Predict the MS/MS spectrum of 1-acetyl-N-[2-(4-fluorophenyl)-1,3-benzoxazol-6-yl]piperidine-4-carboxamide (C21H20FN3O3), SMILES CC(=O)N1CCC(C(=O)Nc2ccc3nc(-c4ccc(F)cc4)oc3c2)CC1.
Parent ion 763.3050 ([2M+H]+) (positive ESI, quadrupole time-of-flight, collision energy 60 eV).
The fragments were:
- 84.0818/15 (C5H10N+)
- 112.0764/100 (C6H10NO+)
- 126.0924/37 (C7H12NO+)
- 154.0870/23
CCS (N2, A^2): 272.4
